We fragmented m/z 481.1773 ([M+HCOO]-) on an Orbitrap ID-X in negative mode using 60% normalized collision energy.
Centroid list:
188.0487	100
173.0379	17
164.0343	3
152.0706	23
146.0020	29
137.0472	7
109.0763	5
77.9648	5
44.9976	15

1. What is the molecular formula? C20H28N4O5S
2. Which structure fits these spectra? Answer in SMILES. N1(S(=O)(=O)c2cn(C(C)C)cn2)CCC(C(=O)Nc2cc(OC)cc(OC)c2)CC1
3. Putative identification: N-(3,5-DIMETHOXYPHENYL)-1-{[1-(PROPAN-2-YL)-1H-IMIDAZOL-4-YL]SULFONYL}PIPERIDINE-4-CARBOXAMIDE
